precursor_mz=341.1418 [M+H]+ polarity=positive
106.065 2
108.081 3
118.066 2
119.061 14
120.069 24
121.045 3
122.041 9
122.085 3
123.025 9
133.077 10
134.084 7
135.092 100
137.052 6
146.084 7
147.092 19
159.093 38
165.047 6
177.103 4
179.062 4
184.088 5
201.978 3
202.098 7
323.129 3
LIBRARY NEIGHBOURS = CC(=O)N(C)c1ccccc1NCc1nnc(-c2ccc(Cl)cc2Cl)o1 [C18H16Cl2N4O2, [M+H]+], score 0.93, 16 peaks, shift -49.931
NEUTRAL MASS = 340.1336
FORMULA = C18H17FN4O2
SMILES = CC(=O)N(C)c1ccccc1NCc1nnc(-c2ccc(F)cc2)o1
NAME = N-[2-({[5-(4-fluorophenyl)-1,3,4-oxadiazol-2-yl]methyl}amino)phenyl]-N-methylacetamide
INSTRUMENT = Bruker timsTOF Pro 2
COLLISION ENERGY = 40 eV
CCS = 179.4
